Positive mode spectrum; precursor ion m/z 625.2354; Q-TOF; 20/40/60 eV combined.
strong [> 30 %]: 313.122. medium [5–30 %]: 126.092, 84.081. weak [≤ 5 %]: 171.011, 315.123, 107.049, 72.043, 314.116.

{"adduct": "[2M+H]+", "formula": "C14H20N2O4S", "smiles": "COc1ccc(S(=O)(=O)NC2CCN(C(C)=O)CC2)cc1", "name": "N-(1-acetylpiperidin-4-yl)-4-methoxybenzene-1-sulfonamide"}
